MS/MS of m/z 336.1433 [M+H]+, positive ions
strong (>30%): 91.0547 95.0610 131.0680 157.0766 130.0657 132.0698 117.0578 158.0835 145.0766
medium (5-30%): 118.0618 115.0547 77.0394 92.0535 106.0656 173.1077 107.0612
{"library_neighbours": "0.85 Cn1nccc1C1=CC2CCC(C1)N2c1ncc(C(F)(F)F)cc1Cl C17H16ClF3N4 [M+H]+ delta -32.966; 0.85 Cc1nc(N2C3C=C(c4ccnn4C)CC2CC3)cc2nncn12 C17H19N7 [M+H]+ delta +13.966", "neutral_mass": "335.1358", "candidate_formulas": "C16H16F3N5 (+0.7 ppm), C13H25F4NS2 (-1.3 ppm), C10H21N7O4S (-4.6 ppm); 51 CHNOPSFCl formulas within 10 ppm", "formula": "C16H16F3N5", "fragments": "173.1077 C11H13N2+; 157.0766 C10H9N2+; 145.0766 C9H9N2+; 130.0657 C9H8N+; 107.0612 C6H7N2+; 106.0656 C7H8N+; 91.0547 C7H7+", "groups": "pyrrolidine; pyrazole; trifluoromethyl", "smiles": "n1nc(N2C3C=C(c4ccnn4C)CC2CC3)ccc1C(F)(F)F", "instrument": "Bruker timsTOF Pro 2", "collision_energy": "60 eV", "ccs": "177.1"}
